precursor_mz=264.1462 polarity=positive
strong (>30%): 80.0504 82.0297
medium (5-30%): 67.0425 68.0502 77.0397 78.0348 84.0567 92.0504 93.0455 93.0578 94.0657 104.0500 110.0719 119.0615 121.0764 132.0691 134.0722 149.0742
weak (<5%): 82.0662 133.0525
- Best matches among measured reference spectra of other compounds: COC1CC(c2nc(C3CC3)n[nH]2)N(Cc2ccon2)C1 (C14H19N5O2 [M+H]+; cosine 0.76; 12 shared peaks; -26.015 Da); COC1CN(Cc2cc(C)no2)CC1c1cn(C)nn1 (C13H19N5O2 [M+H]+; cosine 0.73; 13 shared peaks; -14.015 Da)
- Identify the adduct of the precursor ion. [M+H]+
- Possible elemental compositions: C12H17N5O2 (+2.7 ppm), C10H22N3O3P (-3.6 ppm), C7H18ClN9 (+5.9 ppm), C7H17F4N5O (+7.6 ppm), C11H21NO6 (+7.7 ppm); 8 CHNOPSFCl formulas within 10 ppm
- Which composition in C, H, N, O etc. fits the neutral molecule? C12H17N5O2
- Formula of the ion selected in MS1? C12H18N5O2+
- Note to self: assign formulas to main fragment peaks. 134.0722 C7H8N3+; 94.0657 C6H8N+; 92.0504 C6H6N+; 84.0567 C3H6N3+; 82.0297 C4H4NO+; 80.0504 C5H6N+; 78.0348 C5H4N+; 68.0502 C4H6N+
- Structure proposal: COC1CC(c2nc(C)n[nH]2)N(Cc2ccno2)C1
- So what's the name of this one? 5-[(2S,4R)-4-methoxy-1-[(1,2-oxazol-5-yl)methyl]pyrrolidin-2-yl]-3-methyl-1H-1,2,4-triazole
- Which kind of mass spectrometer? Bruker timsTOF Pro 2
- Which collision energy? 60 eV
- Collision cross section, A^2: 158.1
